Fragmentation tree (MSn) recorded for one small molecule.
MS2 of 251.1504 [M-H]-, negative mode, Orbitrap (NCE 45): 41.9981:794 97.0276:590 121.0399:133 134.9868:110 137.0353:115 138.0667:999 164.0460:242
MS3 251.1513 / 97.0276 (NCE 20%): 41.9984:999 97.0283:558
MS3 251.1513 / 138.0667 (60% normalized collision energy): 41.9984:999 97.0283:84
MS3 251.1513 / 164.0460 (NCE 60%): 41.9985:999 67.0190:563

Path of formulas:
C12H19N4O2-, minus C9H16NO gives C3H3N3O-
C12H19N4O2-, minus C6H11NO gives C6H8N3O-
C12H19N4O2-, minus C5H13N gives C7H6N3O2-
- What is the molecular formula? C12H20N4O2
- Structural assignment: n1[nH]c(=O)n2c1CC(C(=O)NCCC(C)C)CC2
